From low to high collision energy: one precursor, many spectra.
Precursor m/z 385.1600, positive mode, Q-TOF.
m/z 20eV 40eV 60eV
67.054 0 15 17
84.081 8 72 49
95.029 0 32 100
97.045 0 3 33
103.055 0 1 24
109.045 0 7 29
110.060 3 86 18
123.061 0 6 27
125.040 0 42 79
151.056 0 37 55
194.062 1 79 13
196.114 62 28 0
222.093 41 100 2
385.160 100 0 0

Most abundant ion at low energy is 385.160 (C18H26FN2O4S+); at high energy it is 95.029 (C6H4F+).
ADDUCT	[M+H]+
FRAGMENTS	222.093 C12H13FNO2+, 196.114 C11H15FNO+, 194.062 C10H9FNO2+, 151.056 C9H8FO+, 125.040 C7H6FO+, 123.061 C8H8F+, 110.060 C6H8NO+, 109.045 C7H6F+
FORMULA	C18H25FN2O4S
SMILES	CS(=O)(=O)CC1(CNC(=O)N2CCC(Oc3ccc(F)cc3)CC2)CC1
NAME	4-(4-fluorophenoxy)-N-{[1-(methanesulfonylmethyl)cyclopropyl]methyl}piperidine-1-carboxamide
